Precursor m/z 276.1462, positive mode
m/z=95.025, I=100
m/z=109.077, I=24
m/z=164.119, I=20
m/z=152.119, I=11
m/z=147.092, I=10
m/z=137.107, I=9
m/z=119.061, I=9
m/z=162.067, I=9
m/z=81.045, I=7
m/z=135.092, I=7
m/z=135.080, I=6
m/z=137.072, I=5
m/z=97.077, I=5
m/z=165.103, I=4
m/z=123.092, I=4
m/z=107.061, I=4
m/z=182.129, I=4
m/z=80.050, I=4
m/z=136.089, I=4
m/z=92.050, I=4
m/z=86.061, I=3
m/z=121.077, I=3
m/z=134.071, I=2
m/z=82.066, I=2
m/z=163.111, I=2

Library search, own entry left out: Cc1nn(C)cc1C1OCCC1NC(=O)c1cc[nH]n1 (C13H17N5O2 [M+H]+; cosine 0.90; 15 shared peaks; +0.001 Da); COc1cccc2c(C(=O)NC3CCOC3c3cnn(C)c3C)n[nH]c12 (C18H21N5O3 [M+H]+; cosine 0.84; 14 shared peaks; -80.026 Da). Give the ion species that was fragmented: [M+H]+. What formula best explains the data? C13H17N5O2. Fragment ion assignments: 164.119 C9H14N3+; 109.077 C6H9N2+; 95.025 C4H3N2O+. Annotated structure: O1CCC(NC(=O)c2cc[nH]n2)C1c1cnn(CC)c1. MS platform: Bruker timsTOF Pro 2. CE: 40 eV. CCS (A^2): 167.4.
